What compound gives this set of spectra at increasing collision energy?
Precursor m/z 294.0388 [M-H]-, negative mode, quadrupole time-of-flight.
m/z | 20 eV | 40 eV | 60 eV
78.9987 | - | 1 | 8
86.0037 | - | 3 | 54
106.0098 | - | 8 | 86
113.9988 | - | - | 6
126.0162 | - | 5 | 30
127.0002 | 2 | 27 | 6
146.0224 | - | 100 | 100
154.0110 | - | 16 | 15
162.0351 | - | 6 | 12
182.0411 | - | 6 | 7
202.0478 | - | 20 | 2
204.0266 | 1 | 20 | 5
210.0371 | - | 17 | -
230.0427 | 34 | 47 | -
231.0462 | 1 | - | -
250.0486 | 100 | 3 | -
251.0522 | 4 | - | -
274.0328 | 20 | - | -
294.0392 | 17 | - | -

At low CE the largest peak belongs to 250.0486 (C13H7F3NO-); by high CE, 146.0224 (C6H3F3N-) is largest.
- Based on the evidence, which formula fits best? C14H8F3NO3
- What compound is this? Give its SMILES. O=C(O)c1cccc(C(=O)Nc2cc(F)c(F)cc2F)c1
